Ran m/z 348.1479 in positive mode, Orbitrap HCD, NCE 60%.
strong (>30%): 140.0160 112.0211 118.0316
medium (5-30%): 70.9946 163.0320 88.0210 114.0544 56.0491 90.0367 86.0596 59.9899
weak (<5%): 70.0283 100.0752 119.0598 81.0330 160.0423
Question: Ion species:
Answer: [M+H]+
Question: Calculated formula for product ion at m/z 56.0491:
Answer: C3H6N+
Question: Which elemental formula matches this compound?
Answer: C16H21N5O2S
Question: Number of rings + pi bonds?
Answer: 9
Question: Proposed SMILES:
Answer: Cc1cc(CNC(=O)c2sc(C)nc2C)nc(N2CCOCC2)n1
